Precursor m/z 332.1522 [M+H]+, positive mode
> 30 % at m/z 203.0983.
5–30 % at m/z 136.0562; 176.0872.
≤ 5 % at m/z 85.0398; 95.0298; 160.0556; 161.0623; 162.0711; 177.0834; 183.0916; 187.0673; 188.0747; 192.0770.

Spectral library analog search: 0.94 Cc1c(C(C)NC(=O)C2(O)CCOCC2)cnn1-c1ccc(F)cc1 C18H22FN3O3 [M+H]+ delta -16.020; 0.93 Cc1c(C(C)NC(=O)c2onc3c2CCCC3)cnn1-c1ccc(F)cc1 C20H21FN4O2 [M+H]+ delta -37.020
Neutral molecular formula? C16H18FN5O2
Parent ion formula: C16H19FN5O2+
Peak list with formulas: 203.0983 C12H12FN2+, 188.0747 C11H9FN2+, 177.0834 C10H10FN2+
Canonical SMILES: Cc1c(C(C)NC(=O)C2CNC(=O)N2)cnn1-c1ccc(F)cc1
MS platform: Bruker timsTOF Pro 2
Which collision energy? 40 eV
CCS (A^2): 178.2
